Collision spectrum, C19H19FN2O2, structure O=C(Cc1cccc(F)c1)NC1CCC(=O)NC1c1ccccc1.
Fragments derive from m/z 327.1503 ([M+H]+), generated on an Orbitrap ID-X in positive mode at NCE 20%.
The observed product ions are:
174.091,100 | 173.107,38 | 191.118,9 | 327.150,6 | 175.075,4 | 155.025,3 | 109.044,3 | 129.070,2
